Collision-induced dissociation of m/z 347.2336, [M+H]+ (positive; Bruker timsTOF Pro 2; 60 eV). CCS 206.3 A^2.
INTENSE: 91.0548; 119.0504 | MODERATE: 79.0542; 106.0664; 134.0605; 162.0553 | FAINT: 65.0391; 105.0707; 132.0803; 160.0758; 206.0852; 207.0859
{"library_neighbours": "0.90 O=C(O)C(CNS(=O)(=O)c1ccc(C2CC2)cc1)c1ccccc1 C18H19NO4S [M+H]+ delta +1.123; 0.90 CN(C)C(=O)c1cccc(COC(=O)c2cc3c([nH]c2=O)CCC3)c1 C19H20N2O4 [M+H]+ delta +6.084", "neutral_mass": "346.2256", "candidate_formulas": "C20H30N2O3 (+2.0 ppm), C10H28F2N8O3 (+3.1 ppm), C15H31ClN6O (+4.4 ppm); 20 CHNOPSFCl formulas within 10 ppm", "formula": "C20H30N2O3", "precursor_ion": "C20H31N2O3+", "diagnostic_ions": "91.0548 = benzyl/tropylium", "smiles": "CC(OC1CCCCCC1)C(=O)NCc1cccc(C(=O)N(C)C)c1", "name": "3-{[2-(cycloheptyloxy)propanamido]methyl}-N,N-dimethylbenzamide"}
